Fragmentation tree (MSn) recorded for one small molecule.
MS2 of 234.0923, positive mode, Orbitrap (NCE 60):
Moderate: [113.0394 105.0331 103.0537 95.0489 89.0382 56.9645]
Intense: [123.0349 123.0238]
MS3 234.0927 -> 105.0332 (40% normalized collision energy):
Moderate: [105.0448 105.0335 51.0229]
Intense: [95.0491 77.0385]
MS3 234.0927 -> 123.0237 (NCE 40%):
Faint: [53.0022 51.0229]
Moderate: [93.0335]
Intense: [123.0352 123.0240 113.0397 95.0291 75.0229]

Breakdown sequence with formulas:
C13H13FNO2+ -(C6H8FNO)-> C7H5O+
C13H13FNO2+ -(C6H9NO)-> C7H4FO+
What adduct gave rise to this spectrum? [M+H-H2O]+. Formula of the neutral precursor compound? C13H14FNO3. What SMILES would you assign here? C1CCC(C(=O)O)CN1C(=O)c1ccccc1F.
